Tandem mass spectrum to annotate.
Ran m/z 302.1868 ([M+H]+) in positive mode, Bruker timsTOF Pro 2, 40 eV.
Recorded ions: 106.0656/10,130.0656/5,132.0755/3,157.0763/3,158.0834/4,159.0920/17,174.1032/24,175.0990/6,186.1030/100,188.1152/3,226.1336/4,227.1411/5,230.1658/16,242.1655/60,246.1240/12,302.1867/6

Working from [M+H]+: M = 302.1868 - 1.0073 = 301.1795 Da.
Within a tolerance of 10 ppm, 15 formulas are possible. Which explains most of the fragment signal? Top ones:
C8H25FN7O2P +1.3 ppm, 91%
C17H23N3O2 +1.6 ppm, 97%
C15H28NO3P -3.8 ppm, 81%
C16H28ClNO2 -4.4 ppm, 78%
C10H20FN9O +6.8 ppm, 81%
C17H23N3O2 is favoured by the fragmentation data (+1.6 ppm; RDBE 8).
Fragments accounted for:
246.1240 C13H16N3O2+, loss of butene (C4H8)
242.1655 C15H20N3+, loss of C2H4O2
230.1658 C14H20N3+, loss of C3H4O2
226.1336 C14H16N3+, loss of C3H8O2
186.1030 C11H12N3+, loss of C6H12O2
174.1032 C10H12N3+, loss of C7H12O2
159.0920 C10H11N2+, loss of C7H13NO2
158.0834 C10H10N2+, loss of C7H14NO2
157.0763 C10H9N2+, loss of C7H15NO2
Matched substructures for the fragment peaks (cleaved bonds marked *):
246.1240 *c1nn(-c2ccccc2)c(NC(=O)COC)c1C
230.1658 *Nc1c(C)c(C(C)(C)C)nn1-c1ccccc1
226.1336 *Nc1c(C)c(C(C)(C)C)nn1-c1ccccc1
174.1032 *Nc1c(C)c(*)nn1-c1ccccc1
Top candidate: N-(3-tert-butyl-4-methyl-1-phenyl-1H-pyrazol-5-yl)-2-methoxyacetamide, C17H23N3O2, SMILES COCC(=O)Nc1c(C)c(C(C)(C)C)nn1-c1ccccc1
